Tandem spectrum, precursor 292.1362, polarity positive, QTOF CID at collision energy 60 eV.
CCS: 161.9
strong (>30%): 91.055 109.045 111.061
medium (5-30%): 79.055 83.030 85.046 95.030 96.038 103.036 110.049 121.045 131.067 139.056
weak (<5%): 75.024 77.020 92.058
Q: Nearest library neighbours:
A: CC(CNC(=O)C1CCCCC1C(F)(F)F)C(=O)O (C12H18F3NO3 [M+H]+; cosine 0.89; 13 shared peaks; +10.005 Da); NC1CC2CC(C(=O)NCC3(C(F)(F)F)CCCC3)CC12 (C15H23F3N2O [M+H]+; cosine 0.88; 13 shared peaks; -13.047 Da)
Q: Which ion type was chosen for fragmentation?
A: [M+H]+
Q: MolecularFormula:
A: C13H19F2NO4
Q: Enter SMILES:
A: O=C1OCCC1(C)NC(=O)C(F)(F)C1(O)CCCCC1
Q: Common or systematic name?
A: 2,2-difluoro-2-(1-hydroxycyclohexyl)-N-(3-methyl-2-oxooxolan-3-yl)acetamide
